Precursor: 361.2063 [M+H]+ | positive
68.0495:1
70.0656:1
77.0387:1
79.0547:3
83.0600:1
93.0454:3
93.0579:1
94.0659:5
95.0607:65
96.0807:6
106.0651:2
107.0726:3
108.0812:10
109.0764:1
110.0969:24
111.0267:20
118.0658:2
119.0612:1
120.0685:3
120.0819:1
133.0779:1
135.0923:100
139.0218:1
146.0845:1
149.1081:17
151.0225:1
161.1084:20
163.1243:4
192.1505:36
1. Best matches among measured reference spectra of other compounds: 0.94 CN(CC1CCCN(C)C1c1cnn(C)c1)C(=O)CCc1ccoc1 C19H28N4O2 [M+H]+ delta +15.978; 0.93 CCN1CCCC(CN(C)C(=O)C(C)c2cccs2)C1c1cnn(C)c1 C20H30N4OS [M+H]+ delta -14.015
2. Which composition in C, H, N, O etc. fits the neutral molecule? C19H28N4OS
3. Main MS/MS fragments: 192.1505 C11H18N3+; 135.0923 C8H11N2+; 111.0267 C6H7S+; 110.0969 C7H12N+; 95.0607 C5H7N2+
4. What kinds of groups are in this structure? amide; tertiary amine; piperidine; thiophene; pyrazole
5. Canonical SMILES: CC(C(=O)N(C)CC1CCCN(C)C1c1cnn(C)c1)c1cccs1
6. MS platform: Bruker timsTOF Pro 2
7. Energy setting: 40 eV
8. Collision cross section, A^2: 185.1
